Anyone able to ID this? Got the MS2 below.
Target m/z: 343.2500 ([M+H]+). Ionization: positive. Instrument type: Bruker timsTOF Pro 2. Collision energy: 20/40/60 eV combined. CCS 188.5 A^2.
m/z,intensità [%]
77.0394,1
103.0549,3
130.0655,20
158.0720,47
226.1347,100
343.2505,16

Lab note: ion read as [M+H]+, so M = 343.2500 - 1.0073 = 342.2427 Da.
Within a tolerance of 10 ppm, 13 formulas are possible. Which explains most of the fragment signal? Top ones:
C20H30N4O +2.2 ppm, 100%
C18H35N2O2P -2.6 ppm, 87%
C19H35ClN2O -3.1 ppm, 86%
Fragment-based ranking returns C20H30N4O; error = +2.2 ppm, RDBE = 8.
My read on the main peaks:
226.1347 C14H16N3+, loss of C6H15NO
158.0720 C9H8N3+, loss of C11H23NO
130.0655 C9H8N+, loss of C11H23N3O
Solution: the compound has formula C20H30N4O and SMILES CCCC(C)(O)CNCc1cn(C2CCCC2)nc1-c1ccccn1.
